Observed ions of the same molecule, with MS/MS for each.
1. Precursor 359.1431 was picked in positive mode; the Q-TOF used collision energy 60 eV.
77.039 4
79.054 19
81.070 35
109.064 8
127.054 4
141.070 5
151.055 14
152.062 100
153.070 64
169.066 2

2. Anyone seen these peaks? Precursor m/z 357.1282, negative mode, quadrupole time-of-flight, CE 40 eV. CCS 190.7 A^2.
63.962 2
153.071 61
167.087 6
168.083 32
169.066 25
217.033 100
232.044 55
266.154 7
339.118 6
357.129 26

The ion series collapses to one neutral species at 358.1358 from 359.1431 as [M+H]+, 358.1355 from 357.1282 as [M-H]-.
formula: C19H22N2O3S
fragments: from the [M-H]- precursor, 339.118 C19H19N2O2S-, 232.044 C12H10NO2S-, 217.033 C12H9O2S-, 153.071 C12H9-
smiles: NC(=O)C1CCCCC1NS(=O)(=O)c1ccc(-c2ccccc2)cc1
